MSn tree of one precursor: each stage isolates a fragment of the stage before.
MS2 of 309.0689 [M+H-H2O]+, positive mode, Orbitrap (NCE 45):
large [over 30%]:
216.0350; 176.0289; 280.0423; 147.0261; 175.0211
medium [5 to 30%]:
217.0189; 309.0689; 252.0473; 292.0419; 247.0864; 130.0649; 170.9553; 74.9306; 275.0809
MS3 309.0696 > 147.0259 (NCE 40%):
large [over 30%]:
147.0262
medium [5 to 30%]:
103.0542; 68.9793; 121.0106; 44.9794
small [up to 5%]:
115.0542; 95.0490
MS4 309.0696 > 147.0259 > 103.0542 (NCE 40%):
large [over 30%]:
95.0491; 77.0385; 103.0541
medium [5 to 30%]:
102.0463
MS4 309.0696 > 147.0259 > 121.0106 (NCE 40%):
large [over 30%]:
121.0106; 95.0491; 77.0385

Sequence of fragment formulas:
C17H13N2O2S+ -(C8H6N2O2)-> C9H7S+ -(CS)-> C8H7+
C17H13N2O2S+ -(C8H6N2O2)-> C9H7S+ -(C2H2)-> C7H5S+
formula: C17H14N2O3S
smiles: OC(CNc1nc2ccccc2o1)c1ccc(-c2ccco2)s1
